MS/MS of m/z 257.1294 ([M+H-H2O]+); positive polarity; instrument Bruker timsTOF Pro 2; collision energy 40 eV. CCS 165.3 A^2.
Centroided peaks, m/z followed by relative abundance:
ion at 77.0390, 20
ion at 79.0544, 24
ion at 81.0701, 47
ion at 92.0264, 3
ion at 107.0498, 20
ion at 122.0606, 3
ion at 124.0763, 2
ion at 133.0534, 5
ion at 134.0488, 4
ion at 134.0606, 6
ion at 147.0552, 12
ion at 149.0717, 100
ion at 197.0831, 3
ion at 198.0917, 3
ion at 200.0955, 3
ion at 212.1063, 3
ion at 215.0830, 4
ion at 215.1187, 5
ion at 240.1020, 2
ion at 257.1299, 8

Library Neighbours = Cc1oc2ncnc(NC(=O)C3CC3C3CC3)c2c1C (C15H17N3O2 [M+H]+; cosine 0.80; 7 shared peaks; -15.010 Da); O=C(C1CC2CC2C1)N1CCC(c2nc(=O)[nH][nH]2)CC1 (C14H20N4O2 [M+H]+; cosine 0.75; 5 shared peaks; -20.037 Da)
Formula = C15H18N2O3
Fragments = 215.1187 C13H15N2O+, 149.0717 C8H9N2O+, 147.0552 C8H7N2O+, 134.0606 C8H8NO+, 107.0498 C7H7O+, 81.0701 C6H9+, 79.0544 C6H7+, 77.0390 C6H5+
Groups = alcohol; methoxy; benzene ring
Smiles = COc1ccc(-c2noc(CC3(O)CCCC3)n2)cc1
